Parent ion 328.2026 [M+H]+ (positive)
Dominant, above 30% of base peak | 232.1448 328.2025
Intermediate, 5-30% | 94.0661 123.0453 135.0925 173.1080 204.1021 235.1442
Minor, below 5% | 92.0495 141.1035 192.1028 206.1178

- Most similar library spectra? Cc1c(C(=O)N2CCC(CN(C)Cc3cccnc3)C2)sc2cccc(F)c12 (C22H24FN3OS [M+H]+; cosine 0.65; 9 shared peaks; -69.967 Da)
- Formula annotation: C19H25N3O2
- Which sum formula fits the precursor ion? C19H26N3O2+
- What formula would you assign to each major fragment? 235.1442 C13H19N2O2+, 232.1448 C13H18N3O+, 173.1080 C11H13N2+, 135.0925 C8H11N2+, 123.0453 C7H7O2+
- Does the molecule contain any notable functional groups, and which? amide; tertiary amine; pyridine; pyrrolidine; furan
- Canonical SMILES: Cc1cc(C)c(C(=O)N2CCC(CN(C)Cc3cccnc3)C2)o1
- What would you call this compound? {[1-(3,5-dimethylfuran-2-carbonyl)pyrrolidin-3-yl]methyl}(methyl)[(pyridin-3-yl)methyl]amine
- Which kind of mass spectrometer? Bruker timsTOF Pro 2
- Energy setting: 20 eV
- CCS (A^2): 175.6
